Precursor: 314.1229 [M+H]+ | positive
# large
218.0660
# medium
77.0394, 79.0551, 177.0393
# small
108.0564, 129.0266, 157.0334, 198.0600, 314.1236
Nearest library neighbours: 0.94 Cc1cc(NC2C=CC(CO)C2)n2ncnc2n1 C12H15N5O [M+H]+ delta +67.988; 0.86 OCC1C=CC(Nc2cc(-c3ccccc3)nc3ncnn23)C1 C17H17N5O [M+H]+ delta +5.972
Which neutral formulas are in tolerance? C10H24ClN5S2 (-1.7 ppm), C13H14F3N5O (+1.8 ppm), C16H13F2N5 (+5.5 ppm), C9H21FN5O2PS (+5.9 ppm); 37 CHNOPSFCl formulas within 10 ppm
Best-fit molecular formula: C13H14F3N5O
Which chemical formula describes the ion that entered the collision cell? C13H15F3N5O+
Major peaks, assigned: 218.0660 C7H7F3N5+
Structure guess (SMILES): Cc1cc(NC2C=CC(CO)C2)n2nc(C(F)(F)F)nc2n1
Instrument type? Bruker timsTOF Pro 2
CE: stepped 20/40/60 eV
CCS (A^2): 169.1
